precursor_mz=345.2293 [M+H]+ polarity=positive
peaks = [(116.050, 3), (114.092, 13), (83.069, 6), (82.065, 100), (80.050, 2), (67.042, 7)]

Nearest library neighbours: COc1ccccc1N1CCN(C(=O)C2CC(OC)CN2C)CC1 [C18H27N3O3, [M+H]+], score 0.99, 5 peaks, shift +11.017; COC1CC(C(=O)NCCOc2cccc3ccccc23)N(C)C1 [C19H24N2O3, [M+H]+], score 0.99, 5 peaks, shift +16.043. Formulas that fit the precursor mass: C14H31F3N4S (-0.4 ppm), C19H28N4O2 (+2.3 ppm), C9H29FN10OS (-3.0 ppm); 22 CHNOPSFCl formulas within 10 ppm. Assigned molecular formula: C19H28N4O2. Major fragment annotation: 116.050 C8H6N+; 114.092 C6H12NO+; 82.065 C5H8N+; 67.042 C4H5N+. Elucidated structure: COC1CC(C(=O)N(CCN(C)C)Cc2cccc(C#N)c2)N(C)C1. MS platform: Bruker timsTOF Pro 2. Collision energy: 60 eV. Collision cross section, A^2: 183.1.
